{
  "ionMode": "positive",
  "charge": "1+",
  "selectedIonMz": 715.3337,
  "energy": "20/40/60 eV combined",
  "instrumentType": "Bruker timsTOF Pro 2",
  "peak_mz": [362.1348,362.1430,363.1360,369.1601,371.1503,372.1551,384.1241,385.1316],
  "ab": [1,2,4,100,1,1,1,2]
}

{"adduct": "[2M+Na]+", "neutral_mass": "346.1715", "formula": "C19H26N2O2S"}
